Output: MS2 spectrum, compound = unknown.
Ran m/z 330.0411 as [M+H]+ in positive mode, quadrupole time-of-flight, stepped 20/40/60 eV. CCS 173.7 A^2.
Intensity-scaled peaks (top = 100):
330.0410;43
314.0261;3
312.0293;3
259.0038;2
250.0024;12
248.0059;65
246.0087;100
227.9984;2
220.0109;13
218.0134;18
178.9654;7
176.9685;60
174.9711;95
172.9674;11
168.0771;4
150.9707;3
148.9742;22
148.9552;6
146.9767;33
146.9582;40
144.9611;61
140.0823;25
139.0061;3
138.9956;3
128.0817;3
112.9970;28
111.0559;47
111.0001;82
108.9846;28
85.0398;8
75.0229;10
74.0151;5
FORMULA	C13H13Cl2N3O3
SMILES	Cc1noc(C(C)NC(=O)COc2cc(Cl)ccc2Cl)n1
NAME	2-(2,5-dichlorophenoxy)-N-[1-(3-methyl-1,2,4-oxadiazol-5-yl)ethyl]acetamide
